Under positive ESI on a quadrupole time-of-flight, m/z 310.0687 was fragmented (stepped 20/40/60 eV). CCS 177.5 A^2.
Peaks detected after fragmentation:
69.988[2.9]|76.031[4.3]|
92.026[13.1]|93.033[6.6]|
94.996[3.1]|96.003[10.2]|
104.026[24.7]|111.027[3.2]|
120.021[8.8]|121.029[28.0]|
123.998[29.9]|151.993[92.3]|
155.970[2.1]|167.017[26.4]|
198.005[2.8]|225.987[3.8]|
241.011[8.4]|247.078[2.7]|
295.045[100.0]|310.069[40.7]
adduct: [M+H]+
formula: C13H15N3O2S2
groups: amide; benzene ring
smiles: CC(C)c1nsc(NC(=O)c2ccc(S(C)=O)cc2)n1
